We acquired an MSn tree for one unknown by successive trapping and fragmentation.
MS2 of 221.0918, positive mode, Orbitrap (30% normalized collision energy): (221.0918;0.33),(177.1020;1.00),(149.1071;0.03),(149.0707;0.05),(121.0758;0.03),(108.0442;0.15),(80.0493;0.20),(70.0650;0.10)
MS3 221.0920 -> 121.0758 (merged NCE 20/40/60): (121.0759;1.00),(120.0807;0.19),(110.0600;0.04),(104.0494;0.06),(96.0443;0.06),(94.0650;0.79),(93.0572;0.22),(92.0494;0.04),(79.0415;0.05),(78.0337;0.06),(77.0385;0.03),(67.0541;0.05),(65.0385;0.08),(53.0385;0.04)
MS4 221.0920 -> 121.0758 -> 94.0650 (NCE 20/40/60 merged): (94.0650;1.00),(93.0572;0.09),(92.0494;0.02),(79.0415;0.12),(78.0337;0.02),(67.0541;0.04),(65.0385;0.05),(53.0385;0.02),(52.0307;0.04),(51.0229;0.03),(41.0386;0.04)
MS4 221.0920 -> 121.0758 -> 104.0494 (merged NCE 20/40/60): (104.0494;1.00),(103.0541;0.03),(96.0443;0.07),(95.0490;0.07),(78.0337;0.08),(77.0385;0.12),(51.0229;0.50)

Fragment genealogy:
C11H13N2O3+ -(C4H4O3)-> C7H9N2+ -(CHN)-> C6H8N+
C11H13N2O3+ -(C4H4O3)-> C7H9N2+ -(H3N)-> C7H6N+
ADDUCT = [M+H]+
FORMULA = C11H12N2O3
SMILES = O=C(O)C1CCCN1C(=O)c1ccncc1
